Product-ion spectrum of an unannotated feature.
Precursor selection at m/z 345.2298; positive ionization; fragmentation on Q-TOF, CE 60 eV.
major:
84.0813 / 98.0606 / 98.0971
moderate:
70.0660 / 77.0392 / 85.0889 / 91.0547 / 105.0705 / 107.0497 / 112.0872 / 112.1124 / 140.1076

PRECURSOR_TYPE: [M+H]+. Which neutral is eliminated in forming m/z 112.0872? C14H19NO2. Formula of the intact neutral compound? C19H28N4O2. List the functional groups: tertiary amine, benzene ring, morpholine. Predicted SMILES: CCc1nnc(CN2CC(COc3ccccc3)OC(C)(C)C2)n1C.
